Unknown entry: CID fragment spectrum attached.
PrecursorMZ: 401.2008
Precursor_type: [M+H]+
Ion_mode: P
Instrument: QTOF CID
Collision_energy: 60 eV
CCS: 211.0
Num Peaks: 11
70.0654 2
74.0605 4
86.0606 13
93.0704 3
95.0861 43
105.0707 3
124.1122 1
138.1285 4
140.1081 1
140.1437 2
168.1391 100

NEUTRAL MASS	400.1933
FORMULA	C21H28N4O2S
RDBE	10
SMILES	c1cc(C)ccc1CNC(=O)c1nnc(CN2CCOC3(CCCCC3)C2)s1
